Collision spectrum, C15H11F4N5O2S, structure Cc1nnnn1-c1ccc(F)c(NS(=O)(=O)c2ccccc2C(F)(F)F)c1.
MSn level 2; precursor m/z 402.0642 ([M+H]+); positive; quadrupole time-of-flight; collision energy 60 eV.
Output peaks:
strong (>30%): 123.0354 137.0513 164.0619
medium (5-30%): 76.0189 96.0245 97.0323 103.0292 109.0326 110.0404 111.0361 117.0448 144.0557 145.0262 150.0587 165.0697
weak (<5%): 82.0218 89.0262 90.0342 136.0440 138.0605
CCS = 275.8
